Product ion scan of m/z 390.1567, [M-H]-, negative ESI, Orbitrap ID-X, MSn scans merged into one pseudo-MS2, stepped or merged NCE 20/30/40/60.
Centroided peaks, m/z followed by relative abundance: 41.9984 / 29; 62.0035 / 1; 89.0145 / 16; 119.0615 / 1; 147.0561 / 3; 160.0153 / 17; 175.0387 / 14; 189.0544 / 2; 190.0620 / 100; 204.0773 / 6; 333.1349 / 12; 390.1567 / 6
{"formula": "C21H21N5O3", "name": "N-[2-(1H-INDOL-3-YL)ETHYL]-1,3,7-TRIMETHYL-2,4-DIOXO-1H,2H,3H,4H-PYRIDO[2,3-D]PYRIMIDINE-5-CARBOXAMIDE", "smiles": "Cc1cc(C(=O)NCCc2c[nH]c3ccccc23)c2c(=O)n(C)c(=O)n(C)c2n1"}
